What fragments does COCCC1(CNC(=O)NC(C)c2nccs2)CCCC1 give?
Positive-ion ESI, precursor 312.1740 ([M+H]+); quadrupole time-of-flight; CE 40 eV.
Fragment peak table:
86.0066 (56), 109.1017 (103), 112.0222 (999), 126.1285 (21), 129.0487 (43), 152.1077 (53), 155.0281 (23)
